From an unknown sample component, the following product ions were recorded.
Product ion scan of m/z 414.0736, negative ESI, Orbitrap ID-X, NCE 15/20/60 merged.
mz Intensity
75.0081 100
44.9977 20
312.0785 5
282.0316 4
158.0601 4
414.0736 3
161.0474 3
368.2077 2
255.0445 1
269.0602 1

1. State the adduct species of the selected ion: [M-H]-
2. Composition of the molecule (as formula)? C21H18ClNO6
3. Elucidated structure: COc1ccc2c(c1)c(CC(=O)OCC(=O)O)c(C)n2C(=O)c1ccc(Cl)cc1
4. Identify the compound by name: acemetacin
